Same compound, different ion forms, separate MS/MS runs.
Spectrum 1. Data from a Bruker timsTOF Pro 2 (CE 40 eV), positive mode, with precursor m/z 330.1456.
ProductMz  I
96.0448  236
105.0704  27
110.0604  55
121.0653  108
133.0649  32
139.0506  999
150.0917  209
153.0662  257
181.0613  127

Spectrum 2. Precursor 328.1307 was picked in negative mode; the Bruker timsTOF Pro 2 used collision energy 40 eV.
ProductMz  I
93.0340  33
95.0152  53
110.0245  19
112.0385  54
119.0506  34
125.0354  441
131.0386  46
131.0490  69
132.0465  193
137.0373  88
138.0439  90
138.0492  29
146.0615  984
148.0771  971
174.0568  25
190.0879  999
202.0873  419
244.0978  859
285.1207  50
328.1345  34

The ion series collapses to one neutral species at 329.1383 from 330.1456 as [M+H]+; 329.1380 from 328.1307 as [M-H]-.
1. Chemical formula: C17H19N3O4
2. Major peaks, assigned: from the [M-H]- precursor, 202.0873 C12H12NO2-, 190.0879 C11H12NO2-, 148.0771 C9H10NO-, 146.0615 C9H8NO-, 125.0354 C5H5N2O2-
3. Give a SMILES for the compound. Cc1[nH]c(=O)[nH]c(=O)c1CCC(=O)N1CCc2ccc(O)cc2C1
